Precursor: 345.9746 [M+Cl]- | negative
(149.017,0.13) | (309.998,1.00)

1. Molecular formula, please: C13H11Cl2N3S
2. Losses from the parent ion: ClH (hydrogen chloride) to 309.998
3. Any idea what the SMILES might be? SC(=NCc1cccnc1)Nc1ccc(Cl)c(Cl)c1
4. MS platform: Orbitrap ID-X
5. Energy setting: 15% (normalized)
